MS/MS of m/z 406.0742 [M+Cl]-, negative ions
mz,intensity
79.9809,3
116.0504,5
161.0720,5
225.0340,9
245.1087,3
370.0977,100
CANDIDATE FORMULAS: C17H17N5O3S (-1.1 ppm), C18H10FN9 (+1.3 ppm), C12H17F4N5O2S (+2.4 ppm), C14H23F2NO4S2 (+3.1 ppm); 56 CHNOPSFCl formulas within 5 ppm
FORMULA: C17H17N5O3S
FRAGMENTS: 370.0977 C17H16N5O3S-; 225.0340 C9H9N2O3S-; 116.0504 C8H6N-
SMILES: Cc1cc(S(N)(=O)=O)cc(NC(=O)c2cccc(-n3ccnn3)c2)c1C
INSTRUMENT: Orbitrap ID-X
COLLISION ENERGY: merged NCE 15/20/60
